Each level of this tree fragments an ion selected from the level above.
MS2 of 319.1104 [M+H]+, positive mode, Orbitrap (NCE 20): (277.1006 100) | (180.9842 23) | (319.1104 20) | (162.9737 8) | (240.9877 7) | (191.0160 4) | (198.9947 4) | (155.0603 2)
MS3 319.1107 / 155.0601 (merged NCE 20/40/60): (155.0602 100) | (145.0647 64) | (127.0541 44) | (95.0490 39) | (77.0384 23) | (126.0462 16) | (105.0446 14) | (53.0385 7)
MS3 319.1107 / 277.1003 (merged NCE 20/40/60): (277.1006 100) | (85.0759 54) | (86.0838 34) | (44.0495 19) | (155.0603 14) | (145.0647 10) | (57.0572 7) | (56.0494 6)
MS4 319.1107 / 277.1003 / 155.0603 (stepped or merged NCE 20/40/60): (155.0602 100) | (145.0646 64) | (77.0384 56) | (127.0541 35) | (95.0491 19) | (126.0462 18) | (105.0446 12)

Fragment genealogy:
C16H19N2O3S+, minus C2H2O gives C14H17N2O2S+
{"formula": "C16H18N2O3S", "smiles": "c1cccc2cccc(S(=O)(=O)N3CCN(C(C)=O)CC3)c12"}
